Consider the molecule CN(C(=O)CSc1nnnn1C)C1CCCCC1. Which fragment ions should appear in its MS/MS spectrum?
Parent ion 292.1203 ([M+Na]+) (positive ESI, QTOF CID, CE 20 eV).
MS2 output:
big peaks, > 30 % | 292.1205, 134.0949, 264.1149
mid-size peaks, 5–30 % | 209.0835, 208.0782, 176.1074, 235.0910, 209.0892
Collision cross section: 172.6
